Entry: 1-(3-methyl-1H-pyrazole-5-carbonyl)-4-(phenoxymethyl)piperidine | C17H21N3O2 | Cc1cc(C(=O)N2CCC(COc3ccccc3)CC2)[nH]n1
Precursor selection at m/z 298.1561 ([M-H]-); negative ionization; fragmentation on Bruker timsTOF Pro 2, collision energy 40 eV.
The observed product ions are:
mass=93.0348, height=1000; mass=94.0442, height=66; mass=108.0344, height=63
